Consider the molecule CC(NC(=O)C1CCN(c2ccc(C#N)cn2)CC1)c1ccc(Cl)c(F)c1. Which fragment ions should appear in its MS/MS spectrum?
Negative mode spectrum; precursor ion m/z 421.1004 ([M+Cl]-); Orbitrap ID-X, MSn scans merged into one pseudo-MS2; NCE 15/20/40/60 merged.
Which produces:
m/z (Th): 421.1008,118.0409,385.1240,91.0297,186.1036
rel. int.: 100,59,55,12,4
